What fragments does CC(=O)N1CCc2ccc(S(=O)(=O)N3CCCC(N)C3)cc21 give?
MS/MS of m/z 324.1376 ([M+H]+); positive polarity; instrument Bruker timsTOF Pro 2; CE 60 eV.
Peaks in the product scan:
91.0549 : 144 <C7H7+> | 117.0579 : 182 <C8H7N+> | 118.0655 : 1000 <C8H8N+> | 160.0763 : 101 <C10H10NO+>
